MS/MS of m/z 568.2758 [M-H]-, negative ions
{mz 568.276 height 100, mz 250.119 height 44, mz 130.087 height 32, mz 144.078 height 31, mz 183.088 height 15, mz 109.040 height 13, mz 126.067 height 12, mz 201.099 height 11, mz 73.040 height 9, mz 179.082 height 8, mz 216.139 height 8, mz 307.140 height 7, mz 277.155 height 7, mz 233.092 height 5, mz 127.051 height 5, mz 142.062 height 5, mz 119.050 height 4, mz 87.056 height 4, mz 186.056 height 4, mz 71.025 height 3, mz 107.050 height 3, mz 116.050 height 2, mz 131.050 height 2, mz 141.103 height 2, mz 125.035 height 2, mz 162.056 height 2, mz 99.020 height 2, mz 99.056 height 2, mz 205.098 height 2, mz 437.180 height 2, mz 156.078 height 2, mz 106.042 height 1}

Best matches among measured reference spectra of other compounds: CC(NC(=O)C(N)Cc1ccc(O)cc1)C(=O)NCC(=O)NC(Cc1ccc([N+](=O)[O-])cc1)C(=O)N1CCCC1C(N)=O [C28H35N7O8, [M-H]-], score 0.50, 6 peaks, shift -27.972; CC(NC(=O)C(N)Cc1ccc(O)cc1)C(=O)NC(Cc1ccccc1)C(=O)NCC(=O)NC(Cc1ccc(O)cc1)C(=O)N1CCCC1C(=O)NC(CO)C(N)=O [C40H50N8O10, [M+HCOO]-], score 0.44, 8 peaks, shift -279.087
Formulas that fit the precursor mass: C24H48ClN5O4S2 (-1.0 ppm), C29H45Cl2F4NO (+2.9 ppm), C29H39N5O7 (-3.3 ppm), C21H41ClFN9O6 (-3.8 ppm); 156 CHNOPSFCl formulas within 5 ppm
Which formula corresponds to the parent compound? C29H39N5O7
Q: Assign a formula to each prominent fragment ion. 250.119 C12H16N3O3-; 144.078 C5H10N3O2-; 130.087 C6H12NO2-
Lost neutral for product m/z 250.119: C17H22N2O4
Structural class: Organic acids and derivatives > Carboxylic acids and derivatives > Amino acids, peptides, and analogues
Give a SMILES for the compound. O=C(CNC(=O)C(C)NC(=O)C(N)Cc1ccc(O)cc1)NC(Cc1ccccc1)C(=O)NC(CC(C)C)C(=O)O
Identify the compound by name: DADLE
Which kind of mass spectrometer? Orbitrap ID-X
Which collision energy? NCE 20/45/60 merged
